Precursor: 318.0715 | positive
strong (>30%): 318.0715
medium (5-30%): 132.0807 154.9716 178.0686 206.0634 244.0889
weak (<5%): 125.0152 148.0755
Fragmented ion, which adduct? [M+H]+. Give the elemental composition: C17H16ClNOS. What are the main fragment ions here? 244.0889 C15H15ClN+; 178.0686 C10H12NS+; 154.9716 C7H4ClS+. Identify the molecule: 2-(2-chlorophenyl)-3-(3,5-dimethylphenyl)-1,3-thiazolidin-4-one. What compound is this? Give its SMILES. Cc1cc(C)cc(N2C(=O)CSC2c2ccccc2Cl)c1. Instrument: Orbitrap ID-X. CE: NCE 20%.
